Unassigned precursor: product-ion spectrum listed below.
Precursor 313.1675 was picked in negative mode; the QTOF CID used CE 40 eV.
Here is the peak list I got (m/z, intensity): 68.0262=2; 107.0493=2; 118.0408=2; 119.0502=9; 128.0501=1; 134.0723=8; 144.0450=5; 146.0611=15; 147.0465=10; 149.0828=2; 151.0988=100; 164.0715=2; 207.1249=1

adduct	[M-H]-
formula	C17H22N4O2
smiles	COc1ccccc1CCC(=O)N1CCCCC1c1nc[nH]n1
